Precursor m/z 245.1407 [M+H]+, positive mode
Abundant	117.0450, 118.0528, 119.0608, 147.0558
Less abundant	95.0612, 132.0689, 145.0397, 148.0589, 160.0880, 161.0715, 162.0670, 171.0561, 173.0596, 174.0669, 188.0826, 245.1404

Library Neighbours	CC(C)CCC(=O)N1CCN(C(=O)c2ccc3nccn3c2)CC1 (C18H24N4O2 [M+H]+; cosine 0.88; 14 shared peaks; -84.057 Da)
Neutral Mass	244.1324
Candidate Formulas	C10H17FN4O2 (-0.5 ppm), C11H21N2O2P (-2.6 ppm), C12H21ClN2O (-3.3 ppm), C13H16N4O (+4.1 ppm); 10 CHNOPSFCl formulas within 10 ppm
Formula	C13H16N4O
Smiles	CC1CNCCN1C(=O)c1ccc2nccn2c1
Instrument	Bruker timsTOF Pro 2
Collision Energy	40 eV
